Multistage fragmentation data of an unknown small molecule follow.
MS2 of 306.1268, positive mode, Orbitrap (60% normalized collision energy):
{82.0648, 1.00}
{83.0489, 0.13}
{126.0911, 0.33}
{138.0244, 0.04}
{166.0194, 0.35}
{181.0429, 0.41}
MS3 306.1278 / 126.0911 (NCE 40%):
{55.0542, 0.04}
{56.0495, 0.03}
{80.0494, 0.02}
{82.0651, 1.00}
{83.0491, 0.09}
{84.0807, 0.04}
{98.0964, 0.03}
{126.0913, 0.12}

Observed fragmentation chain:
C15H20N3O2S+, minus C8H8N2OS gives C7H12NO+
{"adduct": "[M+H]+", "formula": "C15H19N3O2S", "smiles": "COc1ccc2nc(NC(=O)CC3CCNCC3)sc2c1"}
